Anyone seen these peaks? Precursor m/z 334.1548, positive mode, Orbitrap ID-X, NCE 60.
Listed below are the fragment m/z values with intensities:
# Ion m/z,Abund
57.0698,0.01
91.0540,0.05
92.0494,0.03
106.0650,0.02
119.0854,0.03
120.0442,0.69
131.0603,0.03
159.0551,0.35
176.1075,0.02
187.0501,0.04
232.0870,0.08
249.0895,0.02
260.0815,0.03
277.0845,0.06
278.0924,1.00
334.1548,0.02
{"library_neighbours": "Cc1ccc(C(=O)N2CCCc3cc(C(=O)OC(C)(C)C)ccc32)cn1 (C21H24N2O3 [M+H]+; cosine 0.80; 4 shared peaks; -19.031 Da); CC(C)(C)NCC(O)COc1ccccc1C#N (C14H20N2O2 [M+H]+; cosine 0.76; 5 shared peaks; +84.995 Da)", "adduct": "[M+H]+", "candidate_formulas": "C20H19N3O2 (-0.6 ppm), C14H25Cl2N5 (-3.5 ppm), C13H16FN9O (+4.0 ppm), C9H21F2N5O6 (+4.6 ppm); 23 CHNOPSFCl formulas within 5 ppm", "formula": "C20H19N3O2", "precursor_ion": "C20H20N3O2+", "fragments": "278.0924 C16H12N3O2+; 277.0845 C16H11N3O2+; 260.0815 C16H10N3O+; 232.0870 C15H10N3+", "rdbe": "13", "smiles": "CCCCn1c(=O)c(-c2nc3ccccc3[nH]2)c(O)c2ccccc21"}
